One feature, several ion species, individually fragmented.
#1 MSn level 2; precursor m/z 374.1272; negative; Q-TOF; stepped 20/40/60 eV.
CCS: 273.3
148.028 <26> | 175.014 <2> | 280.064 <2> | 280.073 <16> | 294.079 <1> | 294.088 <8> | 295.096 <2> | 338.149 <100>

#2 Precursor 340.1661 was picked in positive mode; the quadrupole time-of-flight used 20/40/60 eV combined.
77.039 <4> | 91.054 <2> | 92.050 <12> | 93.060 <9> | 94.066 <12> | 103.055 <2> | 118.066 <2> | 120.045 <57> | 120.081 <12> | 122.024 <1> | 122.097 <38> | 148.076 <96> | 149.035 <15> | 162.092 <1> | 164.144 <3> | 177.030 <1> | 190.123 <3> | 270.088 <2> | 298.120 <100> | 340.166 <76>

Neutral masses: 339.1578 from 374.1272 as [M+Cl]-; 339.1588 from 340.1661 as [M+H]+.
Q: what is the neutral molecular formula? C19H21N3O3. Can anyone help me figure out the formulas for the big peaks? from the [M+Cl]- precursor, 338.149 C19H20N3O3-, 294.088 C16H12N3O3-, 280.073 C15H10N3O3-. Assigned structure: CCN(c1ccc(C(=O)Nc2ccc3oc(=O)[nH]c3c2)cc1)C(C)C.
